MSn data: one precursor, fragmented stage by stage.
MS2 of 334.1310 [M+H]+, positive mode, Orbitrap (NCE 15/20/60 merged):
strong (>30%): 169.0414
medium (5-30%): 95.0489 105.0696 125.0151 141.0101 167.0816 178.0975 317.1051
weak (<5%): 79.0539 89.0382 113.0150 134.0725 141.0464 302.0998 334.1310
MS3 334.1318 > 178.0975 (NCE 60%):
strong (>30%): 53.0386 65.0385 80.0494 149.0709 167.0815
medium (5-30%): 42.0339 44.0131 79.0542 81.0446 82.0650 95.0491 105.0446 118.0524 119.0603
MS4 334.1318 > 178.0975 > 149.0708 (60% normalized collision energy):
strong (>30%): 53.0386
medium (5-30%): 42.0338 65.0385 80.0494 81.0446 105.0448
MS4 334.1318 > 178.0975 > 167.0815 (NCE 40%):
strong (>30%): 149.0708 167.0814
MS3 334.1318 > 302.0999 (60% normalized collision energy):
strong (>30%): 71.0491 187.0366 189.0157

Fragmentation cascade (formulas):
C17H21ClN3O2+ -(C8H9ClO)-> C9H12N3O+ -(CH3N)-> C8H9N2O+
Question: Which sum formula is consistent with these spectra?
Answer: C17H20ClN3O2
Question: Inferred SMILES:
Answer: CCOc1cc(Cl)ccc1CNC(=O)c1cc(C2CC2)n(C)n1
